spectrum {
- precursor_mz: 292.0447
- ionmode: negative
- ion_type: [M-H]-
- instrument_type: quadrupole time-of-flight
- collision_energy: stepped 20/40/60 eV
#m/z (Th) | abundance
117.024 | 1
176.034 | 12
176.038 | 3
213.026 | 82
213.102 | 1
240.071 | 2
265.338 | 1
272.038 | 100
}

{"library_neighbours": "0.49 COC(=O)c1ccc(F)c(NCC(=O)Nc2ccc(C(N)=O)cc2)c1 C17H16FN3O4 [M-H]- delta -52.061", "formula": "C14H12FNO3S", "fragments": "272.038 C14H10NO3S-; 213.026 C12H7NOS-; 176.034 C9H6NO3-", "groups": "ester; amide; methoxy; benzene ring; thiophene; aryl fluoride", "smiles": "COC(=O)c1ccc(F)c(NC(=O)Cc2cccs2)c1"}
